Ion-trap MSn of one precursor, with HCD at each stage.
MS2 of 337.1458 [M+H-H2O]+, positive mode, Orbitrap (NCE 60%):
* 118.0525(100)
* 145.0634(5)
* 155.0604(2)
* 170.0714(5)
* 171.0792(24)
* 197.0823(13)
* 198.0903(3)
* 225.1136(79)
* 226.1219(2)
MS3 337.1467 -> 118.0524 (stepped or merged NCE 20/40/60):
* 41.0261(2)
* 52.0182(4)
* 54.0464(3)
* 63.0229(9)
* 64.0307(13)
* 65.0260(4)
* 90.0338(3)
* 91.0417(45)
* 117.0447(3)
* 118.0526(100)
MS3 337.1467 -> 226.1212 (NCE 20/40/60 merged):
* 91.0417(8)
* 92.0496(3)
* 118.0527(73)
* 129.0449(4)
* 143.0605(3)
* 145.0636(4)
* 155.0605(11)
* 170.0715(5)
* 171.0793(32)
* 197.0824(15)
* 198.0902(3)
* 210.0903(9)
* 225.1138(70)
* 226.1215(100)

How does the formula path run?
C19H18FN4O+ -(C6H4FO)-> C13H14N4+
Question: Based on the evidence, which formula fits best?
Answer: C19H19FN4O2
Question: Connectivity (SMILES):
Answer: CCc1nc(-c2ccccc2NC(=O)C(C)Oc2ccccc2F)n[nH]1
